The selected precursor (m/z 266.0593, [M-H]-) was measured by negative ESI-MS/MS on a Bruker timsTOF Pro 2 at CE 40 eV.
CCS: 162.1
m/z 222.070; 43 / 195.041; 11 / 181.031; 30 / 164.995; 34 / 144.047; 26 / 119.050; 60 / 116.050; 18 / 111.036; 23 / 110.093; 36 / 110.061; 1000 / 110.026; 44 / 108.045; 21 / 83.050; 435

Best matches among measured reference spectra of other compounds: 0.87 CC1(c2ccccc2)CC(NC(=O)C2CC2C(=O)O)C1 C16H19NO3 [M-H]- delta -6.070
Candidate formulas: C13H14ClNO3 (+1.3 ppm), C12H14NO4P (+2.0 ppm), C8H14ClF4NO2 (+6.2 ppm), C8H14FN3O4S (-8.7 ppm); 27 CHNOPSFCl formulas within 10 ppm
Candidate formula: C13H14ClNO3
Give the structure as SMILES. CC(NC(=O)C1CC1C(=O)O)c1ccccc1Cl
